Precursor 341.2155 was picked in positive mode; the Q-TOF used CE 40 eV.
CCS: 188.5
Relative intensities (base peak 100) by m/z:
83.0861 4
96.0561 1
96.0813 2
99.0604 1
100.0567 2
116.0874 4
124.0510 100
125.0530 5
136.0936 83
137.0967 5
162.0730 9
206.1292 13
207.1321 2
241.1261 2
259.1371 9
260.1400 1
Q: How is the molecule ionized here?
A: [M+H]+
Q: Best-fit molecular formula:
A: C17H26F2N4O
Q: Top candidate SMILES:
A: Cc1cc(NC(=O)N2CCC(C(F)F)CC2)nn1C1CCCCC1
